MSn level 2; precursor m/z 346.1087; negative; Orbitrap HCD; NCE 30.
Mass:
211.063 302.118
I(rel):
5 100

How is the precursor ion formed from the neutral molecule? [M-H]-. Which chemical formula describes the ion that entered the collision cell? C21H16NO4-. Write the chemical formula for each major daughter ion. 302.118 C20H16NO2-; 211.063 C13H9NO2-. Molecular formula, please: C21H17NO4. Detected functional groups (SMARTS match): carboxylic acid; amide; benzene ring. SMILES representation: Cc1ccc(Oc2ccc(NC(=O)c3ccccc3C(=O)O)cc2)cc1.
